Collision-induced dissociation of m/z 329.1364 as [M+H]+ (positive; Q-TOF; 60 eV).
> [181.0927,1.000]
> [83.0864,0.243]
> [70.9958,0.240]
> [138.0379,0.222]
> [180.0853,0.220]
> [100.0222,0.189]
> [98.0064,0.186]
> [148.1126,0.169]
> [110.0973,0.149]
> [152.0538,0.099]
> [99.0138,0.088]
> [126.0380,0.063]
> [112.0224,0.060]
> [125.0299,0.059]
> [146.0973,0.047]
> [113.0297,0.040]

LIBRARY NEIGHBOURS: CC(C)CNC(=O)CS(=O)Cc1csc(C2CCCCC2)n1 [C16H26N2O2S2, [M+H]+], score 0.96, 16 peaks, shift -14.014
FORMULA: C15H24N2O2S2
FRAGMENTS: 181.0927 C10H15NS+; 180.0853 C10H14NS+; 152.0538 C8H10NS+; 138.0379 C7H8NS+; 100.0222 C4H6NS+; 99.0138 C4H5NS+; 98.0064 C4H4NS+; 83.0864 C6H11+
GROUPS: amide; thiazole
SMILES: n1c(CS(=O)CC(=O)NCCC)csc1C1CCCCC1
